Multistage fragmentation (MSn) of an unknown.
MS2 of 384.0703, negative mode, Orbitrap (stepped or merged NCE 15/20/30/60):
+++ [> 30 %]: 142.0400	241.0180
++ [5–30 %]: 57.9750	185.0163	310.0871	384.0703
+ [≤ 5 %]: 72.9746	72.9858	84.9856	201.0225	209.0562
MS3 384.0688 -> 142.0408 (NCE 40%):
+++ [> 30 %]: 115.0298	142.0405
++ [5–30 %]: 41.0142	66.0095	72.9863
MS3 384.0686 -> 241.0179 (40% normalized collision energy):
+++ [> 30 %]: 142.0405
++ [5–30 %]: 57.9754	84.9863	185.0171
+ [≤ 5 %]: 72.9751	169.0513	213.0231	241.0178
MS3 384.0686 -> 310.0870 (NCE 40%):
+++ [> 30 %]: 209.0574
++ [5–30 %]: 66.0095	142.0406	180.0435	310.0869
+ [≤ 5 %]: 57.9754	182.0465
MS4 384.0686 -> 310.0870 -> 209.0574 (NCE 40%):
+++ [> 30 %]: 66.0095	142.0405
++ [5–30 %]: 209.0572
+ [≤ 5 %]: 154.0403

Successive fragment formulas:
C16H14N7OS2- -(C5H9N3S)-> C11H5N4OS-
Note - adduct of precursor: [M-H]-. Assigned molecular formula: C16H15N7OS2. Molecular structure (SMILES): CC(C)c1nnc(NC(=O)CSc2nnc3c(n2)[nH]c2ccccc23)s1.
